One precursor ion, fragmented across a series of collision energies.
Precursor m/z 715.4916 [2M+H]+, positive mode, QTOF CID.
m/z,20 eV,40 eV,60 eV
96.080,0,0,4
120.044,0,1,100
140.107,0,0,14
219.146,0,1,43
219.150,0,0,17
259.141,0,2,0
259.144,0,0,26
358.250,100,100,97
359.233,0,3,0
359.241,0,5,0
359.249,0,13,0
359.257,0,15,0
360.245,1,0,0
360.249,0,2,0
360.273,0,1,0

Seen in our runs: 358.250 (C21H32N3O2+) tops the low-energy scan, 120.044 (C7H6NO+) tops the high-energy scan.
FORMULA: C21H31N3O2
SMILES: C1CCCCN(C(=O)c2ccc(NC(=O)CCC3CCNCC3)cc2)C1
